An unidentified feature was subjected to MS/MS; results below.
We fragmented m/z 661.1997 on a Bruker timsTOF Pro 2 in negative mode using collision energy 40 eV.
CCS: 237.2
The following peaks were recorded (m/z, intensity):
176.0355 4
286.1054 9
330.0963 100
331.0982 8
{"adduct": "[2M-H]-", "formula": "C15H16F3NO4", "name": "3-({[4-(trifluoromethyl)oxan-4-yl]formamido}methyl)benzoic acid", "smiles": "O=C(O)c1cccc(CNC(=O)C2(C(F)(F)F)CCOCC2)c1"}
